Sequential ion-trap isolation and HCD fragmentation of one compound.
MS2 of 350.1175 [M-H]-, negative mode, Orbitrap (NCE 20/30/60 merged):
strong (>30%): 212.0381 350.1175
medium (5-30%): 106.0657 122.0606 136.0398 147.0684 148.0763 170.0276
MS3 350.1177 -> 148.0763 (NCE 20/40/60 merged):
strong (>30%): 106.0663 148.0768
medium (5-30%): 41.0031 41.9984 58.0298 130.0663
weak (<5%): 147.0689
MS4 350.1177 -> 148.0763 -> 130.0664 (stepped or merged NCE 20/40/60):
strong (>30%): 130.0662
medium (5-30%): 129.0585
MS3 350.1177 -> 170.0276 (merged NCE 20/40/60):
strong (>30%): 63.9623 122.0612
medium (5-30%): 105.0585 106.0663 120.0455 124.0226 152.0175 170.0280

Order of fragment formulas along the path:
C16H20N3O4S- -(C7H10N2O3S)-> C9H10NO- -(H2O)-> C9H8N-
C16H20N3O4S- -(C9H12N2O2)-> C7H8NO2S-
{"formula": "C16H21N3O4S", "smiles": "c1cc(C)c(NC(C)=O)cc1S(=O)(=O)N1CCN(C2CC2)C(=O)C1"}
